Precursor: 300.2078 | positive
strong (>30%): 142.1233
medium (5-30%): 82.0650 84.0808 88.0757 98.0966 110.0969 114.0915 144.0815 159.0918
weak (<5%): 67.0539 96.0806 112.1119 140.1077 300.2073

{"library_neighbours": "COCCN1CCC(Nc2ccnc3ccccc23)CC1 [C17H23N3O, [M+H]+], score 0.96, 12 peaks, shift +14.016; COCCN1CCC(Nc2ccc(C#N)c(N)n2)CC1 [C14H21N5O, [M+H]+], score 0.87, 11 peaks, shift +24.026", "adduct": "[M+H]+", "formula": "C18H25N3O", "fragments": "159.0918 C10H11N2+, 144.0815 C10H10N+, 142.1233 C8H16NO+, 114.0915 C6H12NO+, 110.0969 C7H12N+, 98.0966 C6H12N+, 88.0757 C4H10NO+, 84.0808 C5H10N+", "diagnostic_ions": "84.0808 = tetrahydropyridinium (piperidine type)", "smiles": "COCCN1CCC(Nc2ccnc3ccc(C)cc23)CC1", "instrument": "Bruker timsTOF Pro 2", "collision_energy": "40 eV", "ccs": "171.0"}
